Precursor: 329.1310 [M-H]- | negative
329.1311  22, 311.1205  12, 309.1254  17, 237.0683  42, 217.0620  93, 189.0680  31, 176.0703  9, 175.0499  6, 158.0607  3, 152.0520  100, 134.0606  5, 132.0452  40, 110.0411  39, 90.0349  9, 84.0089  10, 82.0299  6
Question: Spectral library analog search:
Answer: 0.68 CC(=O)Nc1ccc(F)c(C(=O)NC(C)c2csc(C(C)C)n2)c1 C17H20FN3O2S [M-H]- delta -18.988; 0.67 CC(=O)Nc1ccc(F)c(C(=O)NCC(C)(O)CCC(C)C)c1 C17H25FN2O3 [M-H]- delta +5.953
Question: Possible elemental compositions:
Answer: C18H19FN2O3 (+0.9 ppm), C21H18N2O2 (+4.4 ppm), C11H22N8S2 (-7.9 ppm), C14H25ClF2O4 (-8.1 ppm); 58 CHNOPSFCl formulas within 10 ppm
Question: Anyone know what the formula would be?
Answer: C18H19FN2O3
Question: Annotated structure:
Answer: CC(=O)Nc1ccc(F)c(C(=O)NCC(O)Cc2ccccc2)c1
Question: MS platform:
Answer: Bruker timsTOF Pro 2
Question: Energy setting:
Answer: stepped 20/40/60 eV
Question: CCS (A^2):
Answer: 177.6
